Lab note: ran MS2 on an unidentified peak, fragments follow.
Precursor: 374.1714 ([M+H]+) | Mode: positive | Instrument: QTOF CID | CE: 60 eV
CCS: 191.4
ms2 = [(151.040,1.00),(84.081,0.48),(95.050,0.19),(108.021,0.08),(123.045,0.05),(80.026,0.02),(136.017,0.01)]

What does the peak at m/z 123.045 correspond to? C7H7O2+
Give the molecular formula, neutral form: C19H23N3O5
Unsaturation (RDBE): 10
Compound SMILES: COc1ccc(C(=O)N2CCCCC2c2nnc(C3CCCO3)o2)c(O)c1
